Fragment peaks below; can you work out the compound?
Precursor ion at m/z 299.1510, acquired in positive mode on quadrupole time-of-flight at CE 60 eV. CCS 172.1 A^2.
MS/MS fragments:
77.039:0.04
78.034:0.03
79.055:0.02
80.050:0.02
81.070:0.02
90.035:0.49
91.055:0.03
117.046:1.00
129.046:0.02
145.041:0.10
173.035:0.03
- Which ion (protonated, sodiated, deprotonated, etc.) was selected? [M+H]+
- What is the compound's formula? C16H18N4O2
- Any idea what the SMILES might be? NC1CN(C(=O)c2coc(-c3cccnc3)n2)CC12CCC2
- What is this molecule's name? 6-[2-(pyridin-3-yl)-1,3-oxazole-4-carbonyl]-6-azaspiro[3.4]octan-8-amine
